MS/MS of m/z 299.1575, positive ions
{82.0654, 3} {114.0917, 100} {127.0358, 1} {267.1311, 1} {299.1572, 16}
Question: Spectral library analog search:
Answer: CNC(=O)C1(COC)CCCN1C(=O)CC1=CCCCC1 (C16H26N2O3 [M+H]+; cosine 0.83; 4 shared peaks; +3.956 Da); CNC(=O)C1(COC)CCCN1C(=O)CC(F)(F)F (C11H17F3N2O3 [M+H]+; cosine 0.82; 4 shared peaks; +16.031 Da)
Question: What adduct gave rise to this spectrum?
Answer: [M+H]+
Question: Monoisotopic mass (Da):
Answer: 298.1493
Question: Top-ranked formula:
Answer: C15H20F2N2O2
Question: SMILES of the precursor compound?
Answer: COCC1(C(=O)N(C)Cc2ccc(F)cc2F)CCCN1
Question: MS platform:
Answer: Bruker timsTOF Pro 2
Question: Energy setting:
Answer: 20 eV
Question: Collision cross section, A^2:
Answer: 166.2
